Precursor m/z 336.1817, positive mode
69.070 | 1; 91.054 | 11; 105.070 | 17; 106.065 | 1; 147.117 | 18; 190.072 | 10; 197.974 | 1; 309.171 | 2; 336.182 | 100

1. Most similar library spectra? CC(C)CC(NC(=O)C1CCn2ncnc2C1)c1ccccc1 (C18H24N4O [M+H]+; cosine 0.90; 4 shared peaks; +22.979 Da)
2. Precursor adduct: [M+H]+
3. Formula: C19H21N5O
4. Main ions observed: 190.072 C8H8N5O+; 147.117 C11H15+; 91.054 C7H7+
5. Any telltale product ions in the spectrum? 91.054 = benzyl/tropylium
6. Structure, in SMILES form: CC(C)(C)C(NC(=O)c1ccnc(-n2cncn2)c1)c1ccccc1
7. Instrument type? Orbitrap ID-X
8. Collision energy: NCE 20
